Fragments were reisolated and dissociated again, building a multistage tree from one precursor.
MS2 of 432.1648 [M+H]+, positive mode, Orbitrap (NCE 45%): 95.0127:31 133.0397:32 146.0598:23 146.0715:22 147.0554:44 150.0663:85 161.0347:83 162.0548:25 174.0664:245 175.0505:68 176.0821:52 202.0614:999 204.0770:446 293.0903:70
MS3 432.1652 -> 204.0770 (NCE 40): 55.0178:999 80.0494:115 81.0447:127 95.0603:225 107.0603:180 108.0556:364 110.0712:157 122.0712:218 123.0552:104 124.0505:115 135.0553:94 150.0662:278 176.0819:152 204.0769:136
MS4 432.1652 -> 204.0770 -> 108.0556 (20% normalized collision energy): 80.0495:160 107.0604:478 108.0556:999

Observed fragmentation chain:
C21H21F3N5O2+ -(C11H11F3N2)-> C10H10N3O2+
What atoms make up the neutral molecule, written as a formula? C21H20F3N5O2. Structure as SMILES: Cn1cc(-n2cc(C(=O)N3CCN(c4cccc(C(F)(F)F)c4)CC3)ccc2=O)cn1.
